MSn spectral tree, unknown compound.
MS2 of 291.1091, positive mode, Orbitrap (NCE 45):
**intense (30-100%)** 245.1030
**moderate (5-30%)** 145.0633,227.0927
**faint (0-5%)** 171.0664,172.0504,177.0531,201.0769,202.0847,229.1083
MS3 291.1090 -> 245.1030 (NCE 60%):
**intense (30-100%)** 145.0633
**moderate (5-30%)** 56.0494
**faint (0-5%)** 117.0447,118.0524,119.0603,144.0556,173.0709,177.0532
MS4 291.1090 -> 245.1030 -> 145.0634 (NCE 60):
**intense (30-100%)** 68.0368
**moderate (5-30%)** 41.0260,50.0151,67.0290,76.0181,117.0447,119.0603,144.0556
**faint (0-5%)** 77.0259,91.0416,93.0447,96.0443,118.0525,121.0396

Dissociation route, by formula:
C13H15N4O4+ -(CH2O2)-> C12H13N4O2+ -(C4H6NO2)-> C8H7N3+
- In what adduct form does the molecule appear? [M+H]+
- Give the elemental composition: C13H14N4O4
- Which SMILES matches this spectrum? CC(O)(CNC(=O)c1ccc(-n2ccnc2)nc1)C(=O)O
